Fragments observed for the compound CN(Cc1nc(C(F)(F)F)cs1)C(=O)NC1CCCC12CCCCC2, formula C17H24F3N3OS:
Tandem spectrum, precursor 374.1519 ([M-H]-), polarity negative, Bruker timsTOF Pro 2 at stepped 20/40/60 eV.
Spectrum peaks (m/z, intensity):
strong (>30%): 151.9787 334.1401 374.1527
medium (5-30%): 81.9759 131.9721 195.9983 197.0062 354.1455
weak (<5%): 317.1322 319.1180
